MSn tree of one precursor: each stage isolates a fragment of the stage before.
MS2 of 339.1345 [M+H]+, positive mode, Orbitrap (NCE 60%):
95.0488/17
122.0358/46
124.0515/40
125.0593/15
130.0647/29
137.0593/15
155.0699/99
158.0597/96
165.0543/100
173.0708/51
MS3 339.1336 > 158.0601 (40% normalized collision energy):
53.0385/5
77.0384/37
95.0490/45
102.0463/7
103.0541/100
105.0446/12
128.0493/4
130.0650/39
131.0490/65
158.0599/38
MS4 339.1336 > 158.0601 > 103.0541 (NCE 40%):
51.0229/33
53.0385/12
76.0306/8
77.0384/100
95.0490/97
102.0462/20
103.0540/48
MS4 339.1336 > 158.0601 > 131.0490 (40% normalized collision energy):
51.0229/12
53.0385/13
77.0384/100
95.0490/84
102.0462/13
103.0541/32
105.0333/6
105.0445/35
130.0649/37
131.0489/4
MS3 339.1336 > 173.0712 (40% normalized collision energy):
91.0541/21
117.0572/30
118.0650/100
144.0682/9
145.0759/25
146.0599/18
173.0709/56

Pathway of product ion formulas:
C19H19N2O4+ -(C9H11NO3)-> C10H8NO+ -(C2HNO)-> C8H7+
C19H19N2O4+ -(C9H11NO3)-> C10H8NO+ -(CHN)-> C9H7O+
C19H19N2O4+ -(C9H10O3)-> C10H9N2O+
Question: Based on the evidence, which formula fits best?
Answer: C19H18N2O4
Question: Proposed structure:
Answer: COc1cc(OC)cc(C(=O)NCc2ccc(-c3ccoc3)nc2)c1
